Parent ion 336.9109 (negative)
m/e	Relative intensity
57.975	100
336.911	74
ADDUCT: [M-H]-
FORMULA: C12H7BrN2OS2
GROUPS: benzene ring; thiophene; pyrimidine; aryl bromide
SMILES: c1cc(-c2csc3[nH]c(=S)[nH]c(=O)c23)ccc1Br
INSTRUMENT: Orbitrap ID-X, MSn scans merged into one pseudo-MS2
COLLISION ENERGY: merged NCE 20/40/45/60
